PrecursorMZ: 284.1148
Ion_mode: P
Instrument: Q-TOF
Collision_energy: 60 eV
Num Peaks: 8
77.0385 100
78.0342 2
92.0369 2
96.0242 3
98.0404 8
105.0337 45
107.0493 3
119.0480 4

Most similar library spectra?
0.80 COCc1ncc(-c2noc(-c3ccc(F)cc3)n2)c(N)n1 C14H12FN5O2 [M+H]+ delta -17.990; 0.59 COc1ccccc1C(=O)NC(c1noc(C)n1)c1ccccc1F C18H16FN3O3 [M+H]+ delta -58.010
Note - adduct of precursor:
[M+H]+
Which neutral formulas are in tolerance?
C8H19Cl2N7 (-1.3 ppm), C14H13N5O2 (+2.1 ppm), C11H17ClF3N3 (+4.3 ppm), C10H21NO6S (-5.1 ppm), C13H17NO6 (+6.8 ppm); 21 CHNOPSFCl formulas within 10 ppm
What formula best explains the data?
C14H13N5O2
MS2 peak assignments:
77.0385 C6H5+
Precursor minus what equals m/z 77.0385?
C8H9N5O2
Which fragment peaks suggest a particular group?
77.0385 = phenyl
SMILES:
COCc1ncc(-c2noc(-c3ccccc3)n2)c(N)n1
